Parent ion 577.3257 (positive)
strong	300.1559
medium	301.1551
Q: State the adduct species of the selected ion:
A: [2M+Na]+
Q: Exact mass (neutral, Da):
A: 277.1678
Q: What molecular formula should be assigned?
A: C16H23NO3
Q: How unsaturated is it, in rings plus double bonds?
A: 6
Q: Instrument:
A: Bruker timsTOF Pro 2
Q: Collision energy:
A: 40 eV
Q: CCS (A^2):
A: 236.8
